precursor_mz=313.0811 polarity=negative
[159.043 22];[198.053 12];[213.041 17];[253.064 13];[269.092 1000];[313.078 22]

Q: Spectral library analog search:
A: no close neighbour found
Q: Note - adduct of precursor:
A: [M-H]-
Q: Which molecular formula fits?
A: C14H13F3N2O3
Q: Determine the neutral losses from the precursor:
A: CO2 (carbon dioxide) to 269.092
Q: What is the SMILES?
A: CN(Cc1cccc(C(F)(F)F)c1)Cc1nc(C(=O)O)co1
Q: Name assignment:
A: 2-{[methyl({[3-(trifluoromethyl)phenyl]methyl})amino]methyl}-1,3-oxazole-4-carboxylic acid
Q: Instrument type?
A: Bruker timsTOF Pro 2
Q: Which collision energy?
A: 20 eV
Q: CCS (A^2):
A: 177.5
